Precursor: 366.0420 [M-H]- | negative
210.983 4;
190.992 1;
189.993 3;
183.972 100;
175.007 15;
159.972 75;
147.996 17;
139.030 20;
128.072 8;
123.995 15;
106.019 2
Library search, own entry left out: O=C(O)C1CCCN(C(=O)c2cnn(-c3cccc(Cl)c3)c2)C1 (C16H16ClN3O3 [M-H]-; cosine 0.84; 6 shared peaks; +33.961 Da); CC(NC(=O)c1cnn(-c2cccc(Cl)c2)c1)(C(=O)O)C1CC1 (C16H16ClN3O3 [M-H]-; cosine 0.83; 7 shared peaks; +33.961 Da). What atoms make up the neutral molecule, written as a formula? C16H15Cl2N3O3. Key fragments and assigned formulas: 210.983 C9H5Cl2N2-, 175.007 C9H4ClN2-, 139.030 C9H3N2-, 128.072 C6H10NO2-. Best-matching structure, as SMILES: O=C(O)C1CCCN(C(=O)c2cnn(-c3ccc(Cl)cc3Cl)c2)C1. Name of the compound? 1-[1-(2,4-dichlorophenyl)-1H-pyrazole-4-carbonyl]piperidine-3-carboxylic acid. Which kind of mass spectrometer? Bruker timsTOF Pro 2. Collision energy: 60 eV. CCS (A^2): 184.0.
